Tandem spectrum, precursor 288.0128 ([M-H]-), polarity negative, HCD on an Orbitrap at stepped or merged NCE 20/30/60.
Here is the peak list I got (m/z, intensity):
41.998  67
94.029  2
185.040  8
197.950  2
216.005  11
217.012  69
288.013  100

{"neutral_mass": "289.0209", "formula": "C14H8FNO3S", "precursor_ion": "C14H7FNO3S-", "fragments": "217.012 C12H6FOS-, 216.005 C12H5FOS-, 41.998 CNO-", "smiles": "O=C1NC(=O)C(=Cc2ccc(-c3ccc(F)cc3)o2)S1"}
